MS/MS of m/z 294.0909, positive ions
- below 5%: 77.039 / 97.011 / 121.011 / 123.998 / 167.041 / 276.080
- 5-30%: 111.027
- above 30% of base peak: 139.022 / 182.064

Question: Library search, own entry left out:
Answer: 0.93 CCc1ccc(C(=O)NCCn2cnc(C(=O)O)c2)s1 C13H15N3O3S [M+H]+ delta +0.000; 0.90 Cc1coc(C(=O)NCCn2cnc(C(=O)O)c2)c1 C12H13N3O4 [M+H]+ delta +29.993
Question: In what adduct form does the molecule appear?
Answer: [M+H]+
Question: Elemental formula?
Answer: C13H15N3O3S
Question: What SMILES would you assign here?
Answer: CCc1ccsc1C(=O)NCCn1cnc(C(=O)O)c1
Question: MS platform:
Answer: Bruker timsTOF Pro 2
Question: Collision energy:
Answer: stepped 20/40/60 eV
Question: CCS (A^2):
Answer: 166.9
